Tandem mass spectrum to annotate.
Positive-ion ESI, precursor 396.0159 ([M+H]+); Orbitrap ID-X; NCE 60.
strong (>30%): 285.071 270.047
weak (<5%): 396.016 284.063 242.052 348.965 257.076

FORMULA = C16H12BrF2N3O2
SMILES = COC(=O)c1cc2c(ncn2C)c(F)c1Nc1ccc(Br)cc1F
